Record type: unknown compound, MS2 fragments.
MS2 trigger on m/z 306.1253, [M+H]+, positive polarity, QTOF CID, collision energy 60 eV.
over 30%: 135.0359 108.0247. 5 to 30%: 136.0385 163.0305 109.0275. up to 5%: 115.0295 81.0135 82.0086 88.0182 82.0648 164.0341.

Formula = C15H16FN3O3
Smiles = O=C(O)CC1CCN(C(=O)c2ncc3c(F)cccn23)CC1
